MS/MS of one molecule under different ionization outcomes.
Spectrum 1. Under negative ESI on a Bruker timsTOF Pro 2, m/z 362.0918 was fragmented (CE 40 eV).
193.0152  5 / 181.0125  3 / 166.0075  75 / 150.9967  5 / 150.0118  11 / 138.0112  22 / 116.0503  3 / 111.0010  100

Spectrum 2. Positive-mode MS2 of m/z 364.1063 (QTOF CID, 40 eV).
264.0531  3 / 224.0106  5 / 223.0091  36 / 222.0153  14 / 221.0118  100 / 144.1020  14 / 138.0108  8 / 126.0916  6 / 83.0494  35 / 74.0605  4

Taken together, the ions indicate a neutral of 363.0991 from 362.0918 as [M-H]-; 363.0990 from 364.1063 as [M+H]+.
{"formula": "C17H18ClN3O4", "fragments": "from the [M-H]- precursor, 116.0503 C8H6N-; 111.0010 C6H4Cl-", "smiles": "O=C(c1nn(-c2ccc(Cl)cc2)cc1O)N1CCOC2(CCOC2)C1"}
